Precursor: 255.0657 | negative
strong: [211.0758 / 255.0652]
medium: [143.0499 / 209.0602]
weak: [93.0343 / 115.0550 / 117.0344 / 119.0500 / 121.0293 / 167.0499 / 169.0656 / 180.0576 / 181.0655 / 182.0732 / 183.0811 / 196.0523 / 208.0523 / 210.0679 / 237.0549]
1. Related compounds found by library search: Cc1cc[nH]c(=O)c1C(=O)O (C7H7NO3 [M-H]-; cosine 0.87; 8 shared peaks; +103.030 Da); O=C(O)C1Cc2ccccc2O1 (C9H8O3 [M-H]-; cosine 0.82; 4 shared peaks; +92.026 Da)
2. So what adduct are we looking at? [M-H]-
3. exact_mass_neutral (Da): 256.0736
4. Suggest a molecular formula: C15H12O4
5. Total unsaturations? 10
6. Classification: Organoheterocyclic compounds > Benzopyrans > 2-benzopyrans
7. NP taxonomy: Shikimates and Phenylpropanoids / Coumarins / Isocoumarins
8. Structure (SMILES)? O=C1OC(c2ccc(O)cc2)Cc2cccc(O)c21
9. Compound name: Hydrangenol
10. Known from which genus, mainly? Hydrangea
11. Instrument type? Orbitrap ID-X
12. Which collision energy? NCE 20/30/60 merged
